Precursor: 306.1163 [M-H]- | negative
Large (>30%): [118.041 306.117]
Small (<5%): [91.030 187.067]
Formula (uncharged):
C17H14FN5
Top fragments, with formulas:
187.067 C11H8FN2-; 118.041 C6H4N3-
What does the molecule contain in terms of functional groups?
benzene ring; pyridine; aryl fluoride
Report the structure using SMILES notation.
N(c1ccc2ccc(F)cc2n1)C(C)c1nnc2ccccn12
Which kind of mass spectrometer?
Bruker timsTOF Pro 2
CE:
20 eV
CCS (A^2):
172.2
